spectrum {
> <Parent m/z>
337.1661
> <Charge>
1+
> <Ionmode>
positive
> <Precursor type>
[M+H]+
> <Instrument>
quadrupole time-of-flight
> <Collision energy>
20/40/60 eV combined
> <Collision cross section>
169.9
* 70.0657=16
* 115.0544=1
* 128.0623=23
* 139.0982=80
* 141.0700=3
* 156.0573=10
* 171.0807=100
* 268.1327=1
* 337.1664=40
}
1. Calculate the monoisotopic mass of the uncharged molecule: 336.1586
2. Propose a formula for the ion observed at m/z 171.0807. C12H11O+
3. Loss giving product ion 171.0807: C7H10N4O
4. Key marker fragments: 70.0657 = pyrrolinium (proline/pyrrolidine immonium)
5. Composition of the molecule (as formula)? C19H20N4O2
6. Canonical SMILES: O(C)c1ccc2cccc(CC(=O)N3CCC(n4cncn4)C3)c2c1
